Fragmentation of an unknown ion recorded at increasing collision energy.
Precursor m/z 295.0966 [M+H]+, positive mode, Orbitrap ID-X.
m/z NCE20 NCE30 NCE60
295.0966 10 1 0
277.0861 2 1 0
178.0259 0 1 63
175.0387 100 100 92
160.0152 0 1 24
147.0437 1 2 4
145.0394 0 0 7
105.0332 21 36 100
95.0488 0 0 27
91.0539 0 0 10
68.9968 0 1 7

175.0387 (C10H7O3+) rules the low-energy spectrum, and 105.0332 (C7H5O+) rules the high-energy one.
What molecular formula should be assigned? C18H14O4. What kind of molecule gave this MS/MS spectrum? Phenylpropanoids and polyketides / Linear 1,3-diarylpropanoids. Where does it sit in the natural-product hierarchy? Shikimates and Phenylpropanoids; Flavonoids; Chalcones. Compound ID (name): Pongamol. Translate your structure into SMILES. COc1c(C(=O)CC(=O)c2ccccc2)ccc2occc12.
